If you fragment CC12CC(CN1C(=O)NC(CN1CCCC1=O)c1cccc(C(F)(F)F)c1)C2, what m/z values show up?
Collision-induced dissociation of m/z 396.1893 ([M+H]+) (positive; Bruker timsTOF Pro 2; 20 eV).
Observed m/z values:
396.190	63	C20H25F3N3O2+
299.101	96	C14H14F3N2O2+
279.094	2	C14H13F2N2O2+
273.122	82	C13H16F3N2O+
256.095	100	C13H13F3NO+
255.111	7	C13H14F3N2+
236.089	7
124.076	4
98.097	68	C6H12N+
81.070	8	C6H9+
Collision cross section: 192.5
